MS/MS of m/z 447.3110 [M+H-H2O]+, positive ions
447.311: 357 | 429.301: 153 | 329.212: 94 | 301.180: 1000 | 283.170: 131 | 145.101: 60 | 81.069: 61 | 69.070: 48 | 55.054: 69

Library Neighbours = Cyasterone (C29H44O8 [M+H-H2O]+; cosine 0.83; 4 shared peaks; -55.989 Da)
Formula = C27H44O6
Diagnostic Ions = 69.070 = prenyl cation
Np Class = Terpenoids; Steroids; Ecdysteroids
Groups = ketone; alcohol; steroid-type tetracycle
Name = Ponasterone A
Smiles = CC(C)CCC(O)C(C)(O)C1CCC2(O)C3=CC(=O)C4CC(O)C(O)CC4(C)C3CCC12C
Reported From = Taxus cuspidata, Taxus brevifolia, Pteridium aquilinum, Taxus wallichiana and 4 more
Instrument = Orbitrap ID-X
Collision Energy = merged NCE 20/30/60
